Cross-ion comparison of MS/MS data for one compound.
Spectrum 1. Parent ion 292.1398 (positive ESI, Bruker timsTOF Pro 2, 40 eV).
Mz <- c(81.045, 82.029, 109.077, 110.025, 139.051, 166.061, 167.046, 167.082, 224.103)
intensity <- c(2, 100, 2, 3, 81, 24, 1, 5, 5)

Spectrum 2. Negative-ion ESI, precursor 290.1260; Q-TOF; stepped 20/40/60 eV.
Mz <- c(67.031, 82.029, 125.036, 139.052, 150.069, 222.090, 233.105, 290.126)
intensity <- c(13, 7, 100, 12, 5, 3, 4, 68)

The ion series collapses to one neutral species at 291.1325 from 292.1398 as [M+H]+, 291.1333 from 290.1260 as [M-H]-.
Deduce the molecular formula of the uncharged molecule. C13H17N5O3. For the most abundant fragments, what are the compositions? from the [M-H]- precursor, 150.069 C7H8N3O-, 139.052 C6H7N2O2-, 125.036 C5H5N2O2-, 82.029 C4H4NO-, 67.031 C3H3N2-. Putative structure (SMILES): CC(Cn1cccn1)NC(=O)Cn1ccc(=O)n(C)c1=O.
